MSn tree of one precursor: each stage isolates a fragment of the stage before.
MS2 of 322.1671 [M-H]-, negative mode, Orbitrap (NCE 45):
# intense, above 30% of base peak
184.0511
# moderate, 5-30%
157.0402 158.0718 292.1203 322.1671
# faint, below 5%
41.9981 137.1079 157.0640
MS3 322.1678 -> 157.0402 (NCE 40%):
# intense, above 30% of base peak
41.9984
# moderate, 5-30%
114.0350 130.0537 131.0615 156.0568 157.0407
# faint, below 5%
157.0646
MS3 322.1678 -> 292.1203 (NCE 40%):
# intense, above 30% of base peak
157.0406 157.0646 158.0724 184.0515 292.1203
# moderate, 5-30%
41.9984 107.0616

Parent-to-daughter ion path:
C18H20N5O- -(C2H6)-> C16H14N5O-
FORMULA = C18H21N5O
SMILES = Cn1cc(C(=O)Nc2cccc(-c3cn[nH]c3)c2)c(C(C)(C)C)n1
